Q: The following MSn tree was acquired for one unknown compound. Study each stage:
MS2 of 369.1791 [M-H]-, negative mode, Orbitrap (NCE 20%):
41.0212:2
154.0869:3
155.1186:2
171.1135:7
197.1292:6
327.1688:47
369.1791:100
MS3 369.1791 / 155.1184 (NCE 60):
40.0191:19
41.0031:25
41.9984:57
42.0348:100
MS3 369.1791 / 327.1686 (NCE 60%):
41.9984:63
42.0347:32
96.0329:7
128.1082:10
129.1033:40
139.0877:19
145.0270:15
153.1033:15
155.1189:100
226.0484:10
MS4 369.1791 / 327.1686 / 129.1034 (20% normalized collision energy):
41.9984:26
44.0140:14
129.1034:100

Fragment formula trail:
C19H24F3N2O2-, minus C11H9F3O gives C8H15N2O-
C19H24F3N2O2-, minus C2H2O gives C17H22F3N2O-, minus C11H9F3 gives C6H13N2O-
Q: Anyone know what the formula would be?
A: C19H25F3N2O2
Q: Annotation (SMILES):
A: CCC(C)C(NC(C)=O)C(=O)NC1CC(c2ccc(C(F)(F)F)cc2)C1
